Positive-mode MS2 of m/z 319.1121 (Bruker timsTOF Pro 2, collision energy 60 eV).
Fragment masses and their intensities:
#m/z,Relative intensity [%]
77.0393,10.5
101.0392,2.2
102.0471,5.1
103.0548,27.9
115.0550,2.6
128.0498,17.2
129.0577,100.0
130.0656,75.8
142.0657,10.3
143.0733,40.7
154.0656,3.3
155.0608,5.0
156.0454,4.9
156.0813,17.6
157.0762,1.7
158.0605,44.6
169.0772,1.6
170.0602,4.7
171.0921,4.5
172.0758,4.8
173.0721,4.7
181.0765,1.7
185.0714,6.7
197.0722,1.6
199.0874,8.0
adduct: [M+H]+
formula: C16H18N2O3S
smiles: CC1CCS(=O)(=O)CCN1C(=O)c1cccc2cnccc12
name: 4-(isoquinoline-5-carbonyl)-5-methyl-1lambda6,4-thiazepane-1,1-dione
